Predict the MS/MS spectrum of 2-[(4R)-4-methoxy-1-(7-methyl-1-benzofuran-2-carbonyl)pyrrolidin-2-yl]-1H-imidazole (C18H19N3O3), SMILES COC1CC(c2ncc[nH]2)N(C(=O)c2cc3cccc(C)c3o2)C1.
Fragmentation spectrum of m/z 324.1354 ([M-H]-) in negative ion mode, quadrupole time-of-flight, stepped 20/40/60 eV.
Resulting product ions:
105.045 | 165
131.051 | 540
160.052 | 157
174.054 | 66
292.109 | 1000
